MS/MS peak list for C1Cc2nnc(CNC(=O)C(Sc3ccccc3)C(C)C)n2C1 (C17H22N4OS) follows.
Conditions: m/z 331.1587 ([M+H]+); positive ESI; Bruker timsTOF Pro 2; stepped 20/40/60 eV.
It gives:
**INTENSE** 110.072	122.072	139.099	331.160
**MODERATE** 123.027	137.083	165.074	207.125
